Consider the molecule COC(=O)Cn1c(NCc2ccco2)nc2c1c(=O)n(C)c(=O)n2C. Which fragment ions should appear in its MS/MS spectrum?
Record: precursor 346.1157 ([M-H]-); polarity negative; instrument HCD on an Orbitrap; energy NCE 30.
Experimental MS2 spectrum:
large (above 30% of base peak): 233.056 / 314.090 [C14H12N5O4-]. medium (5-30%): 218.069 [C9H8N5O2-] / 234.064 [C9H8N5O3-]. small (below 5%): 286.095 [C13H12N5O3-].
